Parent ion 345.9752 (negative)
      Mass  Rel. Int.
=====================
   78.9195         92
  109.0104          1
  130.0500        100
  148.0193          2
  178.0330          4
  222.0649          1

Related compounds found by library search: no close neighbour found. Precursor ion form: [M-H]-. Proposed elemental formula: C12H14BrNO4S. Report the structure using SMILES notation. CC(C(=O)N1CCOC(C(=O)O)C1)c1ccc(Br)s1. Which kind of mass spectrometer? Bruker timsTOF Pro 2. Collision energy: 40 eV. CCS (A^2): 170.4.
